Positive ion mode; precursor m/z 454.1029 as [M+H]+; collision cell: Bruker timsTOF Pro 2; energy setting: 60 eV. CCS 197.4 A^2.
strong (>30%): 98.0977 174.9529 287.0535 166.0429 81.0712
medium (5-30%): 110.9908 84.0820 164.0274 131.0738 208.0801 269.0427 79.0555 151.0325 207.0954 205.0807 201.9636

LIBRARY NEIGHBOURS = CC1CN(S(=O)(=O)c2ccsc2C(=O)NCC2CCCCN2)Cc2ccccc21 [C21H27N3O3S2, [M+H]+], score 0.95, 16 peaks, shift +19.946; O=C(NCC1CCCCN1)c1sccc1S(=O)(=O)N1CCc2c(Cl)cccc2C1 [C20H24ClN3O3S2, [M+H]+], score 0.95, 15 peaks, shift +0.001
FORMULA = C20H24ClN3O3S2
SMILES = O=C(NCC1CCCCN1)c1sccc1S(=O)(=O)N1CCc2cc(Cl)ccc2C1
